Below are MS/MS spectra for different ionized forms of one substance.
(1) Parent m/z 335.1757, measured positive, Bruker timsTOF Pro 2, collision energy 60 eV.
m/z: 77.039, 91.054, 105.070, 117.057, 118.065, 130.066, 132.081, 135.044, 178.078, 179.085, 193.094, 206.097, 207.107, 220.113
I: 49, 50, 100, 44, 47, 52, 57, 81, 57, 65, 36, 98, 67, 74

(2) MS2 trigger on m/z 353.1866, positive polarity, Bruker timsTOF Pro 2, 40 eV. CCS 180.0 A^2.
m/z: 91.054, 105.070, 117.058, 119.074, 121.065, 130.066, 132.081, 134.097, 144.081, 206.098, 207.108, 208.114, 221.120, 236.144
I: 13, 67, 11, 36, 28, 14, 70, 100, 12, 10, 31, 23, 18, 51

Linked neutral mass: 352.1790 from 335.1757 as [M+H-H2O]+, 352.1793 from 353.1866 as [M+H]+
FORMULA	C21H24N2O3
FRAGMENTS	from the [M+H-H2O]+ precursor, 132.081 C9H10N+; 130.066 C9H8N+; 105.070 C8H9+; 91.054 C7H7+; 77.039 C6H5+
SMILES	CCc1ccccc1N1CC(C(=O)NCc2cccc(CO)c2)CC1=O
